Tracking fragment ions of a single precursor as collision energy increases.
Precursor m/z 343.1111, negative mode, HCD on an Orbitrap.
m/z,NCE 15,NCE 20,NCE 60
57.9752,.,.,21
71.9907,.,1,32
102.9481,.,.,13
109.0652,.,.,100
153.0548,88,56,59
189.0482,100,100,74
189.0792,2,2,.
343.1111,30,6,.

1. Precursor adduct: [M-H]-
2. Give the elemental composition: C18H20N2O3S
3. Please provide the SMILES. Cc1ccc(-c2csc(NC(=O)C3CCCCC3C(=O)O)n2)cc1
